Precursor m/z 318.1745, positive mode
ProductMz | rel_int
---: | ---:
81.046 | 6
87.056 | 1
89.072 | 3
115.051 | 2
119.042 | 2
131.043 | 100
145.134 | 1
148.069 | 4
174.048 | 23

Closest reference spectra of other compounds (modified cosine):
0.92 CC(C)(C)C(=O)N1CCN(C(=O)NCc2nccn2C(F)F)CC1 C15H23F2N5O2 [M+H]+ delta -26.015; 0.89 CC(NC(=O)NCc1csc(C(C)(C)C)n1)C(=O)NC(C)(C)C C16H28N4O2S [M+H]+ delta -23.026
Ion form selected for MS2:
[M+H]+
Best-fit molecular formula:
C13H21F2N5O2
rdbe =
5
Report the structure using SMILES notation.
CC(NC(=O)NCc1nccn1C(F)F)C(=O)NC(C)(C)C
Which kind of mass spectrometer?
Bruker timsTOF Pro 2
Which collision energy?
40 eV
CCS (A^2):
170.6
